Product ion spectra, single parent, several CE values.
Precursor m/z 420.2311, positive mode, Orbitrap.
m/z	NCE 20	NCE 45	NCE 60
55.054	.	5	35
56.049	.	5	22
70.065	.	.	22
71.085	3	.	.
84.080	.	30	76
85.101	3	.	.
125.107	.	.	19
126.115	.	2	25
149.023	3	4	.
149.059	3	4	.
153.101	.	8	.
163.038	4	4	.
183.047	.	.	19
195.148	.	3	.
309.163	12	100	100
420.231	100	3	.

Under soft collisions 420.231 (C22H34N3O3S+) leads; under hard collisions 309.163 (C16H25N2O2S+) leads.
ADDUCT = [M+H]+
FORMULA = C22H33N3O3S
SMILES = CCCc1ccc(S(=O)(=O)N2CCCN(C3CCN(CC4CC4)C3=O)CC2)cc1
NAME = 1-(CYCLOPROPYLMETHYL)-3-[4-(4-PROPYLBENZENESULFONYL)-1,4-DIAZEPAN-1-YL]PYRROLIDIN-2-ONE
